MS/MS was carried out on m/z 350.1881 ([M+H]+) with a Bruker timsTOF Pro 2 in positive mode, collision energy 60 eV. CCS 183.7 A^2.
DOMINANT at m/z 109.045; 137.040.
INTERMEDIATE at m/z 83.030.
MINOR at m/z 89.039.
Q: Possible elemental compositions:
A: C18H24FN3O3 (+1.9 ppm), C18H27ClF3N (+6.9 ppm), C23H24FNO (-9.6 ppm); 39 CHNOPSFCl formulas within 10 ppm
Q: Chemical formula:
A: C18H24FN3O3
Q: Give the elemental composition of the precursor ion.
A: C18H25FN3O3+
Q: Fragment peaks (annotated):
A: 137.040 C8H6FO+, 109.045 C7H6F+
Q: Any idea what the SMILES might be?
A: Cc1ccc(C(=O)N2CCN(C(=O)NCC3CCCO3)CC2)cc1F
